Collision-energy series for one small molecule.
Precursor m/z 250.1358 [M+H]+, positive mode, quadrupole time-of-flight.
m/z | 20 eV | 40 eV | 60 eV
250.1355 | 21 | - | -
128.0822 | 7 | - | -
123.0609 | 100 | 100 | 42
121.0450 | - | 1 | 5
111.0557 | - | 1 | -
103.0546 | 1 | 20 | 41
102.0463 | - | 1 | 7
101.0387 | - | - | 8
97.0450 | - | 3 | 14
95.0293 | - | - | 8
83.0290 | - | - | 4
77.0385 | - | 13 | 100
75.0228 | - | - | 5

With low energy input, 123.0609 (C8H8F+) is the prominent product ion; with high energy input, 77.0385 (C6H5+) is.
Q: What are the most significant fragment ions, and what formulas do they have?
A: 123.0609 C8H8F+, 103.0546 C8H7+, 97.0450 C6H6F+, 77.0385 C6H5+
Q: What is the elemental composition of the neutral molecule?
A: C13H16FN3O
Q: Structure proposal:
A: CC(C)c1nnc(NCc2ccc(C)c(F)c2)o1
Q: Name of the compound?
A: N-[(3-fluoro-4-methylphenyl)methyl]-5-(propan-2-yl)-1,3,4-oxadiazol-2-amine
